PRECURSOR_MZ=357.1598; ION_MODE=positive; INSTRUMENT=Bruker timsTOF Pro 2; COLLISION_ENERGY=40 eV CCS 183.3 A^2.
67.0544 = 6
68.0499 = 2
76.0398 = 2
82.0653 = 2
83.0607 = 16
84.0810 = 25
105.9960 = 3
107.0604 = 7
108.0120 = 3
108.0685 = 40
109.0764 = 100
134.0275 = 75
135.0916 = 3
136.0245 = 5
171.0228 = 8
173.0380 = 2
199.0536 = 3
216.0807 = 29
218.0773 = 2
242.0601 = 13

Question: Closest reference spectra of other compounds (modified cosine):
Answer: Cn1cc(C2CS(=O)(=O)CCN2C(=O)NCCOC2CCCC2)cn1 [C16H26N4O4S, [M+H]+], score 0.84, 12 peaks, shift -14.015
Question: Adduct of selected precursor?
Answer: [M+H]+
Question: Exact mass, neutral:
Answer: 356.1518
Question: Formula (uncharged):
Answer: C15H24N4O4S
Question: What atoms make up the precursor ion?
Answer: C15H25N4O4S+
Question: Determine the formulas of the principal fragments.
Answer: 134.0275 C4H8NO2S+, 109.0764 C6H9N2+, 108.0685 C6H8N2+
Question: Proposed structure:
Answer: COC1(CNC(=O)N2CCS(=O)(=O)CC2c2cnn(C)c2)CCC1
